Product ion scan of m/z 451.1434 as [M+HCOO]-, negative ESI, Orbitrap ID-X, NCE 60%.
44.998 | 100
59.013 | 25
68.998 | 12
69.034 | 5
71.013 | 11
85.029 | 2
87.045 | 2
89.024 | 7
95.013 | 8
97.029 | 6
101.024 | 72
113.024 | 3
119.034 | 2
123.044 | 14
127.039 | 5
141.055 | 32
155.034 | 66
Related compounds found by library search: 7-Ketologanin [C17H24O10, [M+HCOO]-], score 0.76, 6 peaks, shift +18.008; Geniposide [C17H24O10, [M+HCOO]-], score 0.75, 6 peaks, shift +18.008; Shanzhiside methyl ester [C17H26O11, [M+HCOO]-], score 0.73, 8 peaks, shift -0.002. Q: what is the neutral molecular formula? C17H26O11. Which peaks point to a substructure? 59.013 = acetate or sugar cross-ring ion. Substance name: Morroniside. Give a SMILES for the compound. O1C=C(C(=O)OC)C2CC(O)OC(C)C2C1OC1OC(CO)C(O)C(O)C1O. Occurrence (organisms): Lonicera tatarica, Lonicera japonica, Cornus officinalis, Lonicera periclymenum and others.
